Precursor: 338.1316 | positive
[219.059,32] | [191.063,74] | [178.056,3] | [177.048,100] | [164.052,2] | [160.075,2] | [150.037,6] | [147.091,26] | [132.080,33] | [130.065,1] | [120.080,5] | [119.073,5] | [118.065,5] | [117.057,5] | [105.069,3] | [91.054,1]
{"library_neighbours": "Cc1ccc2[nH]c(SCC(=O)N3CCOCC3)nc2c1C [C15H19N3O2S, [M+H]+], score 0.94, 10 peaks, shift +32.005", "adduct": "[M+H]+", "candidate_formulas": "C9H17F2N9OS (-0.5 ppm), C19H19N3OS (-1.7 ppm), C12H16FN9S (+2.9 ppm), C8H21F2N5O5S (+3.5 ppm), C13H24ClN3O3S (+4.8 ppm); 29 CHNOPSFCl formulas within 5 ppm", "formula": "C19H19N3OS", "smiles": "Cc1cc2nc(SCC(=O)N3CCc4ccccc43)[nH]c2cc1C", "instrument": "Orbitrap ID-X", "collision_energy": "NCE 60%"}
